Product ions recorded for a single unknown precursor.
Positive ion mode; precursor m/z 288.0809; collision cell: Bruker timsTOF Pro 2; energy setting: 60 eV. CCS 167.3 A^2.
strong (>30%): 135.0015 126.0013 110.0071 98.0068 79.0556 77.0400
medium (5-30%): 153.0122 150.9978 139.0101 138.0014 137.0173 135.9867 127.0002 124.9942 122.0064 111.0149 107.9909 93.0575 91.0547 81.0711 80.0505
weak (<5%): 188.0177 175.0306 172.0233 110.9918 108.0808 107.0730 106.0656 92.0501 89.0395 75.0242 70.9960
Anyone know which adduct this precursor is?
[M+H]+
Write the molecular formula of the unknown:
C14H13N3O2S
Report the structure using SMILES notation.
s1ccc2ncn(Cc3noc4c3CCCC4)c(=O)c12
